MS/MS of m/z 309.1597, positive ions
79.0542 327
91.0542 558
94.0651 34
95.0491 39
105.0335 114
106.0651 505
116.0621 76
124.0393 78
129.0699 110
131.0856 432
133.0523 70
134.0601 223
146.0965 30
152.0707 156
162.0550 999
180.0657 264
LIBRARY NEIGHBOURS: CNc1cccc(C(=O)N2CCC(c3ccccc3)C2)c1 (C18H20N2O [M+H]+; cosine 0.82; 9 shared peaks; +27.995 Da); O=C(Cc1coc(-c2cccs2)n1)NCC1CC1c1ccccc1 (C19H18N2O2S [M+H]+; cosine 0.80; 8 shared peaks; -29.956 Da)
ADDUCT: [M+H]+
NEUTRAL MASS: 308.1525
CANDIDATE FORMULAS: C19H20N2O2 (-0.2 ppm), C16H24ClF3 (+1.8 ppm), C14H20F4N2O (+4.0 ppm); 14 CHNOPSFCl formulas within 5 ppm
FORMULA: C19H20N2O2
FRAGMENTS: 162.0550 C9H8NO2+; 134.0601 C8H8NO+; 131.0856 C10H11+; 129.0699 C10H9+; 106.0651 C7H8N+; 105.0335 C7H5O+; 91.0542 C7H7+; 79.0542 C6H7+
DIAGNOSTIC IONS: 105.0335 = benzoyl, 91.0542 = benzyl/tropylium
SMILES: O=C(c1cccc2c1OCCN2)N1CCC(c2ccccc2)C1
INSTRUMENT: Orbitrap ID-X
COLLISION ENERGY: NCE 60
